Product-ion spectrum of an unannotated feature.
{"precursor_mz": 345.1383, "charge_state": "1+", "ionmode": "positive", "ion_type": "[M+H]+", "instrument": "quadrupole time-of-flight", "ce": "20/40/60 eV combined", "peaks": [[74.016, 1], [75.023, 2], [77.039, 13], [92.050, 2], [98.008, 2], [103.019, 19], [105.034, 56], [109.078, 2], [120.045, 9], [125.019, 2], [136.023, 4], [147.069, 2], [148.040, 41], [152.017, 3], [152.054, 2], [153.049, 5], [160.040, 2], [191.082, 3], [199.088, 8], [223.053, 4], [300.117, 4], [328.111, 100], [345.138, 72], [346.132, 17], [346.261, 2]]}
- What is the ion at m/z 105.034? C7H5O+
- Elemental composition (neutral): C17H20N4O2S
- From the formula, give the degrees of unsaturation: 10
- Canonical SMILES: N1(C(=O)c2ccc(C(N)=O)cc2)CCSCC1c1cnn(CC)c1
